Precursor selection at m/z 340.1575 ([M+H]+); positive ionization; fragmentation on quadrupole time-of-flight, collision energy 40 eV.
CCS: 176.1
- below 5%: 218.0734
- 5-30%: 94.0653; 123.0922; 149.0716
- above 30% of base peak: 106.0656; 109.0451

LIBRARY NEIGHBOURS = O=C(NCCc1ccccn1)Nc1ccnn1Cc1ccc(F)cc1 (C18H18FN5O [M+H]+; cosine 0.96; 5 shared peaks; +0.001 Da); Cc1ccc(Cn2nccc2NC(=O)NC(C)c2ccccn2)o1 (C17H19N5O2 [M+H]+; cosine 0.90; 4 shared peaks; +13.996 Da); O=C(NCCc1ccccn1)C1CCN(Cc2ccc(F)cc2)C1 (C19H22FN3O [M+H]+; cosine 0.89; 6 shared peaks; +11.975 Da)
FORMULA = C18H18FN5O
RDBE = 12
SMILES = O=C(NCCc1ccccn1)Nc1ccnn1Cc1ccccc1F
